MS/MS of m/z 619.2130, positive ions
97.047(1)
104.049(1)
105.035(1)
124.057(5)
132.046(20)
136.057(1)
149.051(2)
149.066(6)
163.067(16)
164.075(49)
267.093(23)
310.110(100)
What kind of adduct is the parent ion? [2M+H]+. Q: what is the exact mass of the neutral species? 309.1026. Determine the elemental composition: C16H12FN5O. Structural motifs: nitrile, benzene ring, aryl fluoride. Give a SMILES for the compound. Cc1ccc(F)c(-n2nnnc2COc2ccccc2C#N)c1. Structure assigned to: 2-{[1-(2-fluoro-5-methylphenyl)-1H-1,2,3,4-tetrazol-5-yl]methoxy}benzonitrile. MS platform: Bruker timsTOF Pro 2. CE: 20/40/60 eV combined. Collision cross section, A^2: 243.5.
